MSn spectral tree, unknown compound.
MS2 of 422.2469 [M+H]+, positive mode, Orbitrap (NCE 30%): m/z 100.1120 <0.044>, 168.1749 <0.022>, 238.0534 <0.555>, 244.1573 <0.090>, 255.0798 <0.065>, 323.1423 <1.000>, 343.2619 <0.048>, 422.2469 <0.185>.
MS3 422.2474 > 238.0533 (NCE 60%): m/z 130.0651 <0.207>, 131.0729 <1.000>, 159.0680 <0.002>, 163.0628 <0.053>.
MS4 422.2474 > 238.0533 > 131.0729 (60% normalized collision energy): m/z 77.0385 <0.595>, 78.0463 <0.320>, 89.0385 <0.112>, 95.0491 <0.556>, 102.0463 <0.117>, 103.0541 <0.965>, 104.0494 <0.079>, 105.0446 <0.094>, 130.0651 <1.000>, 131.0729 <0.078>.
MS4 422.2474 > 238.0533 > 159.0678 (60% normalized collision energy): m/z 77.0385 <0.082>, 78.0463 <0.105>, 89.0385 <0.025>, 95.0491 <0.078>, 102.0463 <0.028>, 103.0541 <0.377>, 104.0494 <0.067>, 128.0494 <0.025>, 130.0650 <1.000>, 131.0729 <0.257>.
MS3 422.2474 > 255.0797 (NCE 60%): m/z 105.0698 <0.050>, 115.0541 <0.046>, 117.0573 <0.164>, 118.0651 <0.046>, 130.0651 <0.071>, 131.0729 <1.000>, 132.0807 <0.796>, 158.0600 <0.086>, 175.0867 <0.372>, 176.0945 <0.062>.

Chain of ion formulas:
C22H36N3O3S+ -(C11H24N2)-> C11H12NO3S+ -(C2H3O3S)-> C9H9N+
C22H36N3O3S+ -(C11H24N2)-> C11H12NO3S+ -(CH3O2S)-> C10H9NO+
C22H36N3O3S+ -(C11H21N)-> C11H15N2O3S+
{"formula": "C22H35N3O3S", "smiles": "CC1CCN(C(CNC(=O)c2ccc3c(c2)CCCN3S(C)(=O)=O)C(C)C)CC1"}
